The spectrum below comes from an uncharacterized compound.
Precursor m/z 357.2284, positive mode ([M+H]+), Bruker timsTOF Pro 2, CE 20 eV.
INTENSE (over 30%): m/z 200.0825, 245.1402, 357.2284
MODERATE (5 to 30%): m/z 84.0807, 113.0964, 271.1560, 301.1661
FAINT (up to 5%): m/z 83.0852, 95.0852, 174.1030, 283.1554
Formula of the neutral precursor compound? C20H28N4O2
Please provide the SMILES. C1(N(CC)C(=O)c2cccc(Nc3cnn(C)c3)c2)CCOC(C)(C)C1
